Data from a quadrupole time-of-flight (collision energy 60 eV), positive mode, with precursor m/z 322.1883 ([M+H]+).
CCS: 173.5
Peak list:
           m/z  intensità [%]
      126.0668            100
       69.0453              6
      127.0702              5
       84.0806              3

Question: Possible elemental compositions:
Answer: C12H24FN5O4 (-0.7 ppm), C15H23N5O3 (+2.9 ppm), C13H20FN9 (-4.8 ppm), C10H21F2N9O (-8.4 ppm), C12H24F5N3O (-9.1 ppm); 17 CHNOPSFCl formulas within 10 ppm
Question: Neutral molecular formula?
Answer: C15H23N5O3
Question: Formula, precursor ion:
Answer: C15H24N5O3+
Question: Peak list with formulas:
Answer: 126.0668 C5H8N3O+
Question: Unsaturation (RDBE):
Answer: 7
Question: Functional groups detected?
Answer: amide, lactam
Question: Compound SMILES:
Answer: Cn1nc(CN2CCCCC(NC(=O)C3CC3)C2=O)n(C)c1=O
Question: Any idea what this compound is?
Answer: N-{1-[(1,4-dimethyl-5-oxo-4,5-dihydro-1H-1,2,4-triazol-3-yl)methyl]-2-oxoazepan-3-yl}cyclopropanecarboxamide
